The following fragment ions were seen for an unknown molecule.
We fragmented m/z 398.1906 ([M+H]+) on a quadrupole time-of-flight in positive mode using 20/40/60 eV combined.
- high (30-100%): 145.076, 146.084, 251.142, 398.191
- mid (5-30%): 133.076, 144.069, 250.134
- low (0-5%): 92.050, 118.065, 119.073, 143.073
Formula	C22H27N3O2S
Smiles	Cc1ccn2c(CNc3cccc(CS(=O)(=O)C4CCCCC4)c3)cnc2c1
